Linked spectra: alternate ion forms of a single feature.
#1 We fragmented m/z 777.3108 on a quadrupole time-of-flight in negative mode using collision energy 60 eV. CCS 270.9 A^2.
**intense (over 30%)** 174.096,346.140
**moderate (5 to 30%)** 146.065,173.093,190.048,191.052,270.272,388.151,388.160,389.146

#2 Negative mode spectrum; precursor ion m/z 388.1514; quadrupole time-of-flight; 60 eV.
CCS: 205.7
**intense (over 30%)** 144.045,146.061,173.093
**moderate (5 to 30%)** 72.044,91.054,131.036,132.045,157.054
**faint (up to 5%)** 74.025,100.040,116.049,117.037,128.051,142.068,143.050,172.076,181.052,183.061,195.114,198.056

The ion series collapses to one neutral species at 389.1590 from 777.3108 as [2M-H]-; 389.1587 from 388.1514 as [M-H]-.
{"formula": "C19H23N3O6", "fragments": "from the [2M-H]- precursor, 388.151 C19H22N3O6-, 346.140 C17H20N3O5-, 173.093 C7H13N2O3-", "smiles": "CC(=O)N(CC(=O)O)CC1CN(C(=O)CN2Cc3ccccc3C2=O)CCO1", "name": "2-[N-({4-[2-(1-oxo-2,3-dihydro-1H-isoindol-2-yl)acetyl]morpholin-2-yl}methyl)acetamido]acetic acid"}
